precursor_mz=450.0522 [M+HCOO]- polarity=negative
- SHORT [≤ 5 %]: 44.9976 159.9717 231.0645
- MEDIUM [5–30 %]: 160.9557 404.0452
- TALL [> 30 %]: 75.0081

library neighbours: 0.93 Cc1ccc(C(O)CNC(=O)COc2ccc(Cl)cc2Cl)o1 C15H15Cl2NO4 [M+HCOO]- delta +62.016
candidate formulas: C20H17Cl2NO4 (+1.3 ppm), C18H19Cl2F2NOS (+1.9 ppm), C18H13ClFN3O5 (+3.0 ppm), C13H19ClF3N3O2S2 (-4.8 ppm), C14H17FN3O6PS (-4.9 ppm); 111 CHNOPSFCl formulas within 5 ppm
formula: C20H17Cl2NO4
precursor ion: C21H18Cl2NO6-
fragments: 404.0452 C20H16Cl2NO4-
smiles: O=C(COc1ccc(Cl)cc1Cl)NCC(O)c1ccc(-c2ccco2)cc1
instrument: Orbitrap ID-X
collision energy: NCE 15%
